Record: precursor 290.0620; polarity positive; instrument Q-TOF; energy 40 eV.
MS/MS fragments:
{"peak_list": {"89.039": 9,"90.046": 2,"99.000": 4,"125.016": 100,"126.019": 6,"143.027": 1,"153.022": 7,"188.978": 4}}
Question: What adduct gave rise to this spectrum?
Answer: [M+H]+
Question: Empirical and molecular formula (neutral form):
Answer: C12H16ClNO3S
Question: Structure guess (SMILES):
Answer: Cc1ccc(S(=O)(=O)N2CCCC(O)C2)cc1Cl
